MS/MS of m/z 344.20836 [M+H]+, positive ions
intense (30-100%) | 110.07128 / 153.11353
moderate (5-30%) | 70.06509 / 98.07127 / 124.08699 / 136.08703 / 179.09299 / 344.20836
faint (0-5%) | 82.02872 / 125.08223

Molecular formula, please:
C18H25N5O2
Main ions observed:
179.09299 C8H11N4O+; 153.11353 C7H13N4+; 124.08699 C6H10N3+; 110.07128 C5H8N3+; 70.06509 C4H8N+
Structure, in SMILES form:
CCC(C)Oc1ccc(NC(=O)N2CCCn3nc(N)cc3C2)cc1
Which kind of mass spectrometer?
Orbitrap ID-X
Which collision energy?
NCE 30
